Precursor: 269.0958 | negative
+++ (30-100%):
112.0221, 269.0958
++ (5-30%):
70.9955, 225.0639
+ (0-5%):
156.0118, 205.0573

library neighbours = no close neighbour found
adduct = [M-H]-
neutral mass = 270.1038
formula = C12H18N2O3S
groups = carboxylic acid, amide, thiazole
smiles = Cc1nc(C)c(C(=O)NC(C)(C(=O)O)C(C)C)s1
instrument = Orbitrap ID-X
collision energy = NCE 20
